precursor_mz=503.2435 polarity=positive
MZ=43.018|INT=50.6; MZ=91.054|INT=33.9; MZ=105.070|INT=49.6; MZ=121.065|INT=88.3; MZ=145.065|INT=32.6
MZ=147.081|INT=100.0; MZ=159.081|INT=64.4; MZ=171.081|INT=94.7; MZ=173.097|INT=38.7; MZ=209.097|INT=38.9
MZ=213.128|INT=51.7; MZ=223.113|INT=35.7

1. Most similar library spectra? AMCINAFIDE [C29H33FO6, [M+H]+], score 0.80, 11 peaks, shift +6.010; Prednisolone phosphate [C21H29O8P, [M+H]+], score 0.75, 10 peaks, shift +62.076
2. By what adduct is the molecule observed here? [M+H]+
3. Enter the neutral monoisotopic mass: 502.2367
4. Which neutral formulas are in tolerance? C28H35FO7 (-0.9 ppm), C27H38F4S2 (+2.2 ppm), C23H38F4O5S (-2.8 ppm); 131 CHNOPSFCl formulas within 5 ppm
5. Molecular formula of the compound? C28H35FO7
6. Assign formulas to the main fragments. 223.113 C13H16FO2+, 209.097 C12H14FO2+, 147.081 C10H11O+, 145.065 C10H9O+, 121.065 C8H9O+, 105.070 C8H9+, 91.054 C7H7+, 43.018 C2H3O+
7. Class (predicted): Steroids and steroid derivatives / Pregnane steroids
8. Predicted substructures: ester, ketone, alcohol, steroid-type tetracycle
9. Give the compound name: amcinonide
10. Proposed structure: CC(=O)OCC(=O)C12OC3(CCCC3)OC1CC1C3CCC4=CC(=O)C=CC4(C)C3(F)C(O)CC12C
11. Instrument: Orbitrap ID-X
12. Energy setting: NCE 60
